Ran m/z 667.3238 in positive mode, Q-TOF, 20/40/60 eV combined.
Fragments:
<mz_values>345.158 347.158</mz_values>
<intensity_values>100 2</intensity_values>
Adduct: [2M+Na]+
Formula: C20H22N2O2
Fragments: 345.158 C20H22N2NaO2+
